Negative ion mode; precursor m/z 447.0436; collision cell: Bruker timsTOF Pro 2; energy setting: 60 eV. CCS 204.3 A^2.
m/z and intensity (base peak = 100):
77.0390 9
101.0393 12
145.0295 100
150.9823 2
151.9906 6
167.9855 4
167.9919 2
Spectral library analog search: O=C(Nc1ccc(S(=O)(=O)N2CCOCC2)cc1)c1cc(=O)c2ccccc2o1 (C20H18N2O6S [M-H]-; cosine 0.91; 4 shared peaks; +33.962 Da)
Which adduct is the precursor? [M-H]-
What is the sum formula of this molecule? C20H17ClN2O6S
What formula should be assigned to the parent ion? C20H16ClN2O6S-
Resolved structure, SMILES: O=C(Nc1cc(S(=O)(=O)N2CCOCC2)ccc1Cl)c1cc(=O)c2ccccc2o1
Compound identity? N-[2-chloro-5-(morpholine-4-sulfonyl)phenyl]-4-oxo-4H-chromene-2-carboxamide
